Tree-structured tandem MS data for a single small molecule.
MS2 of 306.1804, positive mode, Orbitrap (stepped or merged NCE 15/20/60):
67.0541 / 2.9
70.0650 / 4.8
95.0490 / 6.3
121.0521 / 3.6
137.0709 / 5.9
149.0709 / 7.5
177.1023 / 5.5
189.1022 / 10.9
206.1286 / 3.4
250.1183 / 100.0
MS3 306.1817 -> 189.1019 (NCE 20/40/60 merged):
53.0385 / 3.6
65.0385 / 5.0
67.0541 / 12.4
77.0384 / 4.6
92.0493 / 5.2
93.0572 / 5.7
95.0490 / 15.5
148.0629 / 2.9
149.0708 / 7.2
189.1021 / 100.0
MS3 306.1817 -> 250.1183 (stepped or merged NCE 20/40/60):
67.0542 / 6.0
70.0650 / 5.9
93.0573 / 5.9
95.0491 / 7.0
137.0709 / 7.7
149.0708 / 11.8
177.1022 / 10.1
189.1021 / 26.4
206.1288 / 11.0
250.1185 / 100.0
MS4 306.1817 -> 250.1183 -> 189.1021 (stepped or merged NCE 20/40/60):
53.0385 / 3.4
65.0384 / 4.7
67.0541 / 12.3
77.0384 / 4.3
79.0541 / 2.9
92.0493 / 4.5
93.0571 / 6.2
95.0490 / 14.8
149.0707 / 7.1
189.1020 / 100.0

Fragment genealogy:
C16H24N3O3+ -(C5H11NO2)-> C11H13N2O+
C16H24N3O3+ -(C4H8)-> C12H16N3O3+ -(CH3NO2)-> C11H13N2O+
1. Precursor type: [M+H]+
2. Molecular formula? C16H23N3O3
3. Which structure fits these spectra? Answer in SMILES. C(C)(C)(C)OC(=O)N1CC(Cn2nc(C3CC3)ccc2=O)C1
